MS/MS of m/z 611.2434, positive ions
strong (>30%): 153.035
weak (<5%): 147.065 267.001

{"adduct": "[2M+H]+", "formula": "C15H16FN3O3", "rdbe": "9", "instrument": "Bruker timsTOF Pro 2", "collision_energy": "60 eV", "ccs": "232.9"}
